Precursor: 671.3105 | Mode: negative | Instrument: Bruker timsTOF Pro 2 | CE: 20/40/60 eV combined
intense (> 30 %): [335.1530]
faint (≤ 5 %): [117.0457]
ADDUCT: [2M-H]-
FORMULA: C19H20N4O2
FRAGMENTS: 335.1530 C19H19N4O2-
SMILES: CC(C)(C)C(=O)Nc1ccc(NC(=O)c2ccc3[nH]cnc3c2)cc1
